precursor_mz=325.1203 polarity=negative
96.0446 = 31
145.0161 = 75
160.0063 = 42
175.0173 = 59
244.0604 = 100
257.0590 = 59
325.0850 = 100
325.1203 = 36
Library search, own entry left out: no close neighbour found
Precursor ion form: [M-H]-
What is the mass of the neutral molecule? 326.1267
Molecular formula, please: C18H18N2O4
Annotated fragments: 145.0161 C8H3NO2-, 96.0446 C5H6NO-
Compound: 2-(2-furylmethyl)-N-isobutyl-1,3-dioxo-5-isoindolinecarboxamide
Proposed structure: CC(C)CNC(=O)c1ccc2c(c1)C(=O)N(Cc1ccco1)C2=O
Instrument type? Orbitrap ID-X
Energy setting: merged NCE 20/30/60
